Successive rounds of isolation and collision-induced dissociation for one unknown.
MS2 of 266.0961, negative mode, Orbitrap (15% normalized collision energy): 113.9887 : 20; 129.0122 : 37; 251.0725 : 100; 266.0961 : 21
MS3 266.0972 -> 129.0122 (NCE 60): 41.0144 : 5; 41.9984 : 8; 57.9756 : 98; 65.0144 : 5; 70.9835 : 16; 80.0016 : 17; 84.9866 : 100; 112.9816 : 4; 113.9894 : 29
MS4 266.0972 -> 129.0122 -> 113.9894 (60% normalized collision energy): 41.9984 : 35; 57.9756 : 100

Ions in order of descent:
C12H16N3O2S- -(C8H11NO)-> C4H5N2OS- -(CH3)-> C3H2N2OS-
{"adduct": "[M-H]-", "formula": "C12H17N3O2S", "smiles": "COc1cnc(NC(=O)NCC2CC=CCC2)s1"}
